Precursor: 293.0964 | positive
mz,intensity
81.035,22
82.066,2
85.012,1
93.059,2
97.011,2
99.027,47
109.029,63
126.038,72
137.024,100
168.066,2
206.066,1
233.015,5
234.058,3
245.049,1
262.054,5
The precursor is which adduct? [M+H]+. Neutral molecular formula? C14H16N2O3S. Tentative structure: CCc1cnc(CN(C)C(=O)c2cc(O)cc(O)c2)s1. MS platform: Bruker timsTOF Pro 2. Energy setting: 40 eV. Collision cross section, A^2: 171.5.
